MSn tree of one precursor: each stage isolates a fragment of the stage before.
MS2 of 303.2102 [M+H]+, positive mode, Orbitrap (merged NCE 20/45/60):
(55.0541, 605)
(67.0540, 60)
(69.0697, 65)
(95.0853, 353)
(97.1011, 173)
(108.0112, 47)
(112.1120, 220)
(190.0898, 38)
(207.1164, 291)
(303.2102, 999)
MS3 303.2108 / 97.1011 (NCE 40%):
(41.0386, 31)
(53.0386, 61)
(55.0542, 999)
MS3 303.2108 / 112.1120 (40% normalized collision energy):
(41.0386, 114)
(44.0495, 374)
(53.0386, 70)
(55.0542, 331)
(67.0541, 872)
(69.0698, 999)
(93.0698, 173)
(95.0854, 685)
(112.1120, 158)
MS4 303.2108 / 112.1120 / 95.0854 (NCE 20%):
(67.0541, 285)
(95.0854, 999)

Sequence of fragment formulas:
C15H31N2O2S+, minus C8H18N2O2S gives C7H13+
C15H31N2O2S+, minus C8H17NO2S gives C7H14N+, minus H3N gives C7H11+
formula: C15H30N2O2S
smiles: CC(NCC1CCCCC1NS(C)(=O)=O)C1CCCC1
